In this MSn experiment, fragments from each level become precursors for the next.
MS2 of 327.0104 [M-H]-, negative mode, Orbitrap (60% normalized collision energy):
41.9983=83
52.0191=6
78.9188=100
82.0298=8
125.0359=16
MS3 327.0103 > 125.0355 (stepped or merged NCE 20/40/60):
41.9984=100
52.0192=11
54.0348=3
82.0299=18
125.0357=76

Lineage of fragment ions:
C11H12BrN4O3- -(C6H7BrN2O)-> C5H5N2O2-
Elemental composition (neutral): C11H13BrN4O3
In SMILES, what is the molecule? O=C(Nc1cc(Br)cn(C)c1=O)NC1(C(N)=O)CC1
